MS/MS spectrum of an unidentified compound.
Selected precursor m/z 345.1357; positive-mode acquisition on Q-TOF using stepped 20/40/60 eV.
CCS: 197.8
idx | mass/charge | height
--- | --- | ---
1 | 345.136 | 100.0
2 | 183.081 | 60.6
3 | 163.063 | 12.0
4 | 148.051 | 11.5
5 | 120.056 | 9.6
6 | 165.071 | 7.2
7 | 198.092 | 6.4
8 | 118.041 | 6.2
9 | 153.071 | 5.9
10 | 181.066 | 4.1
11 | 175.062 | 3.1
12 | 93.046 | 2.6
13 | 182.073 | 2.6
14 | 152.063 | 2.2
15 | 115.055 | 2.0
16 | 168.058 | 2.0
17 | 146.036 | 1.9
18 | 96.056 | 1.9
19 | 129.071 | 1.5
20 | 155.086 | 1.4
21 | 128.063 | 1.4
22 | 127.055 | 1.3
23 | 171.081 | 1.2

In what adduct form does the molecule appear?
[M+H]+
Formula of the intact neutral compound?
C20H16N4O2
SMILES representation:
O=C(NCc1ccc(-c2ccc(O)cc2)cc1)c1ccc2nncn2c1
Title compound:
N-({4'-hydroxy-[1,1'-biphenyl]-4-yl}methyl)-[1,2,4]triazolo[4,3-a]pyridine-6-carboxamide
